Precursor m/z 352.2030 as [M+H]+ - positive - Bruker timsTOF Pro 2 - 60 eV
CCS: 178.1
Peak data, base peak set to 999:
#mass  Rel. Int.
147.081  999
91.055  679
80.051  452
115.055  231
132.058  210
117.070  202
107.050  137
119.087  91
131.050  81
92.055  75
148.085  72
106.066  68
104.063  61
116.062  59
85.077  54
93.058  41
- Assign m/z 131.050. C9H7O+
- From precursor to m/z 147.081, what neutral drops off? C11H15N3O
- Based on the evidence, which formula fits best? C21H25N3O2
- Count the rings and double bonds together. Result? 11
- Which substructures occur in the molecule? amide, methoxy, tertiary amine, benzene ring, pyridine, piperazine
- Best-matching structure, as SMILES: COc1ccc2c(c1)CCC2C(=O)N1CCN(Cc2ccncc2)CC1
